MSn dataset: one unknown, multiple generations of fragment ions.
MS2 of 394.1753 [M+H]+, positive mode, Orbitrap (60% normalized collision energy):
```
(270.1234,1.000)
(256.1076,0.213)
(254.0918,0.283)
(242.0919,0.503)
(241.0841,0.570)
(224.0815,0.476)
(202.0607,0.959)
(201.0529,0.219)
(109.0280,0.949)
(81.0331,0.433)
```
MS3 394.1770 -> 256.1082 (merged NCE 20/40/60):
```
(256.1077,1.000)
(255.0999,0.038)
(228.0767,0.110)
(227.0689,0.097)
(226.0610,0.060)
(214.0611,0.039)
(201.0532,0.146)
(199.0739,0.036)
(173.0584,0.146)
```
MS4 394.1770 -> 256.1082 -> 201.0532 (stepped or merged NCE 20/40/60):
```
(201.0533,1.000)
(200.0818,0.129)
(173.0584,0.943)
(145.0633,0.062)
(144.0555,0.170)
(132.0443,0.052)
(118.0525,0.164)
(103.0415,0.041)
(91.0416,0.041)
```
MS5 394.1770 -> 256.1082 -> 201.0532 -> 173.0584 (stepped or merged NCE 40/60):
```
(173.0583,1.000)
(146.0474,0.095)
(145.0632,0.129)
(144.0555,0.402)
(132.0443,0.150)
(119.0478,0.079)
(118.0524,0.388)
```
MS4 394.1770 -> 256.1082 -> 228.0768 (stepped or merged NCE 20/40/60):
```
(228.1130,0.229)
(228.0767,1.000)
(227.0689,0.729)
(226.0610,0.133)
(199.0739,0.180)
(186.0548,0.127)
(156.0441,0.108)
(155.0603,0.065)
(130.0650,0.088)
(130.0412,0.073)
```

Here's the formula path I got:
C22H24N3O4+ -(C8H10O2)-> C14H14N3O2+ -(C4H7)-> C10H7N3O2+ -(CO)-> C9H7N3O+
C22H24N3O4+ -(C8H10O2)-> C14H14N3O2+ -(C2H4)-> C12H10N3O2+
FORMULA	C22H23N3O4
CLASS	Organoheterocyclic compounds > Diazines > Pyrimidines and pyrimidine derivatives
SMILES	C=C(C)COc1ccc(-c2nc(N)ncc2Oc2ccccc2OCC)c(O)c1
